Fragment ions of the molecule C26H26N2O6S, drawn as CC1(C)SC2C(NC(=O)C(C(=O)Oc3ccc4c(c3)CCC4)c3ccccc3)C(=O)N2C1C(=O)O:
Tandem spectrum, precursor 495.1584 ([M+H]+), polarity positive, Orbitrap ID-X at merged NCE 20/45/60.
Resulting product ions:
128.0527 / 100 <C6H10NS+>
157.0759 / 73 <C10H9N2+>
114.0370 / 57 <C5H8NS+>
160.0426 / 56 <C6H10NO2S+>
495.1585 / 55 <C26H27N2O6S+>
174.0556 / 52 <C10H8NO2+>
156.0680 / 27
87.0260 / 24 <C4H7S+>
100.0391 / 22 <C4H6NO2+>
118.0649 / 21 <C8H8N+>
333.0900 / 21 <C16H17N2O4S+>
201.0658 / 16 <C11H9N2O2+>
